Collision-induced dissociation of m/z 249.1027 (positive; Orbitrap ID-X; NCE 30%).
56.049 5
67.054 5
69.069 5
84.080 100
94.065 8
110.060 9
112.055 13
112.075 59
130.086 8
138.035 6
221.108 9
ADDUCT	[M+H-H2O]+
FORMULA	C13H15FN2O3
FRAGMENTS	221.108 C12H14FN2O+; 138.035 C7H5FNO+; 130.086 C6H12NO2+; 112.075 C6H10NO+; 112.055 C6H7FN+; 110.060 C6H8NO+; 94.065 C6H8N+; 84.080 C5H10N+
DIAGNOSTIC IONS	84.080 = tetrahydropyridinium (piperidine type)
GROUPS	carboxylic acid; urea; benzene ring; piperidine; aryl fluoride
SMILES	c1cccc(NC(=O)N2CCCC(C(=O)O)C2)c1F
